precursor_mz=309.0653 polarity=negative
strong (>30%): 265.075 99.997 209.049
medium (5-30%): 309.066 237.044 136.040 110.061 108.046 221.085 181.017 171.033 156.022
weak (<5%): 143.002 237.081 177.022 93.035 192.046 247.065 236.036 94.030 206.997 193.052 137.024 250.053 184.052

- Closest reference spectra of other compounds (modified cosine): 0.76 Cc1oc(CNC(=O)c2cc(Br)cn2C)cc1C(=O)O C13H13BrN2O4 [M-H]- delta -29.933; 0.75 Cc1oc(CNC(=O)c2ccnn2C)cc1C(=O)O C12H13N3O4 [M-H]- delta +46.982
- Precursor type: [M-H]-
- Formulas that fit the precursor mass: C14H21Cl2FS (+0.2 ppm), C14H15ClN2O4 (+1.7 ppm), C7H11F5N4O4 (+8.2 ppm), C14H16Cl2N4 (-8.5 ppm); 66 CHNOPSFCl formulas within 10 ppm
- What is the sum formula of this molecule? C14H15ClN2O4
- What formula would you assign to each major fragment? 265.075 C13H14ClN2O2-, 209.049 C10H10ClN2O-, 99.997 C4H3ClN-
- Determine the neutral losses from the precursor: CO2 (carbon dioxide) to 265.075
- Count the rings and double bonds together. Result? 8
- Structure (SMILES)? CCn1cc(Cl)cc1C(=O)NCc1cc(C(=O)O)c(C)o1
- MS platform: Bruker timsTOF Pro 2
- Which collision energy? stepped 20/40/60 eV
- CCS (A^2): 185.4
